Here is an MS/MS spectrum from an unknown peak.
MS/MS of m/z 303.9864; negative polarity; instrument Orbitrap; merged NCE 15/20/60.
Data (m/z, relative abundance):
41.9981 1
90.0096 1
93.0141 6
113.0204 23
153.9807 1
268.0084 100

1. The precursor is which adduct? [M+Cl]-
2. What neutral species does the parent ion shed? ClH (hydrogen chloride) to 268.0084
3. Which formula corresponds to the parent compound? C11H6ClF2N3O
4. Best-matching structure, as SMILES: O=C(Nc1cnc(Cl)nc1)c1ccc(F)c(F)c1
